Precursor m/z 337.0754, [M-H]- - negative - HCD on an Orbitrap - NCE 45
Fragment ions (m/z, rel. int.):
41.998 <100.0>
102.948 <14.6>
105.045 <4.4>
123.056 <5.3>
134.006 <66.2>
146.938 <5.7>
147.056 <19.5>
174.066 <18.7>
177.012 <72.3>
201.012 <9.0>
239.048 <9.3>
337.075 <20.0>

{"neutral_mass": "338.0837", "precursor_ion": "C17H13N4O2S-", "fragments": "177.012 C8H5N2OS-; 174.066 C9H8N3O-; 147.056 C8H7N2O-; 134.006 C7H4NS-; 41.998 CNO-", "diagnostic_ions": "41.998 = cyanate", "formula": "C17H14N4O2S", "rdbe": "13", "groups": "amide; benzene ring; furan; pyrazole; thiazole", "smiles": "Cn1nccc1-c1ccc(CNC(=O)c2ccc3ncsc3c2)o1"}
